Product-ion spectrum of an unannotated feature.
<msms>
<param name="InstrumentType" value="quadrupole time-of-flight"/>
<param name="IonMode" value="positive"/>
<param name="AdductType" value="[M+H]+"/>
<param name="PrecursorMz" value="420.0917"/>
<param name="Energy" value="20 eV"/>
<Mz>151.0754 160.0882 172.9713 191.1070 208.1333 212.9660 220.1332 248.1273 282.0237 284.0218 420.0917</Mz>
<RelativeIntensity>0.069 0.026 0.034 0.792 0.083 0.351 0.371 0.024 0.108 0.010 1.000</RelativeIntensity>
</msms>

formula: C19H22BrN3O3
name: N-(5-bromopyridin-2-yl)-2-[2-(3,4-dimethoxyphenyl)pyrrolidin-1-yl]acetamide
smiles: COc1ccc(C2CCCN2CC(=O)Nc2ccc(Br)cn2)cc1OC
